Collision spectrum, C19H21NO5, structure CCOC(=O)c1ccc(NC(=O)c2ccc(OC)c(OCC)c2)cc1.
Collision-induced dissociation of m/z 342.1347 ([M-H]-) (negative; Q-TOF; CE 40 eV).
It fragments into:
107.0130 = 0.156
148.0423 = 0.077
153.0567 = 0.086
255.0864 = 0.080
284.0953 = 0.290
298.0717 = 1.000
299.0821 = 0.076
312.0870 = 0.442
Ion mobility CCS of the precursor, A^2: 201.7
